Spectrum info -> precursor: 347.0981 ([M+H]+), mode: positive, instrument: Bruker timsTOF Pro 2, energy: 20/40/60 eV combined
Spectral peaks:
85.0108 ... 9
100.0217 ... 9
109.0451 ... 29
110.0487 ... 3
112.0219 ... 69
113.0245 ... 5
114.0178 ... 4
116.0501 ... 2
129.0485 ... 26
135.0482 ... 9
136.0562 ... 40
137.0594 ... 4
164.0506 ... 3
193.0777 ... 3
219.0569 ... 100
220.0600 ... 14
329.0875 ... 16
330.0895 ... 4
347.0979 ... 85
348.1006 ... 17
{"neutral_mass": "346.0900", "precursor_ion": "C16H16FN4O2S+", "fragments": "219.0569 C11H8FN2O2+; 112.0219 C5H6NS+; 109.0451 C7H6F+", "diagnostic_ions": "109.0451 = fluorobenzyl", "formula": "C16H15FN4O2S", "rdbe": "11", "groups": "amide; phenol; benzene ring; pyrazole; thiazole; aryl fluoride", "smiles": "Cc1cc(F)ccc1-n1cc(O)c(C(=O)NCCc2cscn2)n1"}
